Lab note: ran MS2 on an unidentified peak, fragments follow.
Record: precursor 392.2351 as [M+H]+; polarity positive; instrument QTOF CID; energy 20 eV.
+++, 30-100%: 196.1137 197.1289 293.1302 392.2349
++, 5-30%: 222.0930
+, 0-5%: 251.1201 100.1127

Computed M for [M+H]+: 392.2351 - 1.0073 = 391.2278
Within 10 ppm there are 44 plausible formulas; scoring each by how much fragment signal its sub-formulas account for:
C21H30FN3O3 +1.8 ppm, 100%
C17H29N9S +3.0 ppm, 100%
C13H29N9O5 -3.4 ppm, 100%
C24H29N3O2 +4.7 ppm, 100%
Both C21H30FN3O3 and C17H29N9S account for the product ions equally. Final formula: C21H30FN3O3 (+1.8 ppm, RDBE 8).
Peak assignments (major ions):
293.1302 C15H18FN2O3+, loss of C6H13N
222.0930 C12H13FNO2+, loss of C9H18N2O
197.1289 C10H17N2O2+, loss of C11H14FNO
196.1137 C11H15FNO+, loss of C10H16N2O2
Identification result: 2-[(4-fluorophenoxy)methyl]-N-[3-(2-methylpiperidin-1-yl)-3-oxopropyl]pyrrolidine-1-carboxamide (C21H30FN3O3) with SMILES N1(C(=O)NCCC(=O)N2CCCCC2C)CCCC1COc1ccc(F)cc1.
